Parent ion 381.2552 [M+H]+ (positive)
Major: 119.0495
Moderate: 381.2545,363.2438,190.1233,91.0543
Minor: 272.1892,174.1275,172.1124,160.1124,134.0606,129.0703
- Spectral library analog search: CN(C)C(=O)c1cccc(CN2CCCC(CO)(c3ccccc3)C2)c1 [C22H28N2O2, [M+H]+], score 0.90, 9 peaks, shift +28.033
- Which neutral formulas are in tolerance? C23H37ClO2 (-0.7 ppm), C24H32N2O2 (+4.1 ppm), C29H32 (-6.5 ppm), C19H32F4N2O (+7.5 ppm), C18H37FN2O3S (-7.8 ppm); 33 CHNOPSFCl formulas within 10 ppm
- Top-ranked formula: C24H32N2O2
- Peak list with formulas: 363.2438 C24H31N2O+; 190.1233 C12H16NO+; 160.1124 C11H14N+; 119.0495 C8H7O+; 91.0543 C7H7+
- Notable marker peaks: 91.0543 = benzyl/tropylium
- Any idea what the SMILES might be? C1CCN(Cc2cccc(C(=O)NCC(C)C)c2)CC1(CO)c1ccccc1
- Instrument: Bruker timsTOF Pro 2
- CE: 40 eV
- Collision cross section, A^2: 199.9
